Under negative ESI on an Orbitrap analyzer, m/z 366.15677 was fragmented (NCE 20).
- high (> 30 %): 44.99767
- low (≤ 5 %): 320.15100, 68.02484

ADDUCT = [M+HCOO]-
NEUTRAL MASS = 321.1590
FORMULA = C18H19N5O
SMILES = O=C(NCCn1nccn1)NC(c1ccccc1)c1ccccc1
